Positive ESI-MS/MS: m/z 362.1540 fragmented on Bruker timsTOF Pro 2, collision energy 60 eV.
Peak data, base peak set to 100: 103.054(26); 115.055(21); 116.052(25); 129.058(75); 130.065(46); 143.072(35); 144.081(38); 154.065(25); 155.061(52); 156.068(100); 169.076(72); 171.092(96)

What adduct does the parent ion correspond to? [M+H]+. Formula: C18H23N3O3S. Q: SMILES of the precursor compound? CN(C)c1cc(C(=O)N2CCS(=O)(=O)C(C)(C)C2)nc2ccccc12.
